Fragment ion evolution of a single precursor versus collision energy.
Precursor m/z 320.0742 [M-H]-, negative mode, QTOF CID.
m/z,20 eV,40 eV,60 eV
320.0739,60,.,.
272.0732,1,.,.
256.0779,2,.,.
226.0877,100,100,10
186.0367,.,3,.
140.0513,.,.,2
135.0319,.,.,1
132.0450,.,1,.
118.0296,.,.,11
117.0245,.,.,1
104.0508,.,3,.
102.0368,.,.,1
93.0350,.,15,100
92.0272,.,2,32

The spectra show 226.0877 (C14H12NO2-) as the strongest signal at low energy, with 93.0350 (C6H5O-) taking its place at high energy.
FRAGMENTS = 226.0877 C14H12NO2-, 118.0296 C7H4NO-, 93.0350 C6H5O-, 92.0272 C6H4O-
FORMULA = C16H13F2NO4
SMILES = O=C(O)c1cccc(CNC(=O)c2cccc(OC(F)F)c2)c1
NAME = 3-({[3-(difluoromethoxy)phenyl]formamido}methyl)benzoic acid
